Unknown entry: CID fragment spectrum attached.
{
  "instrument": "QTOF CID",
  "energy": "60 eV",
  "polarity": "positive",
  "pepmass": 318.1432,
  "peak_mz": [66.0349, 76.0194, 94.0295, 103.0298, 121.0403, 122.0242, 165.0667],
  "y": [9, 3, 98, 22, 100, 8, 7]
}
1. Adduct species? [M+H]+
2. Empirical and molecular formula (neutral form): C14H18F3N3O2
3. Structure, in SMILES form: C(F)(F)(F)CN1CCN(C(=O)c2cccc(=O)[nH]2)C(C)(C)C1
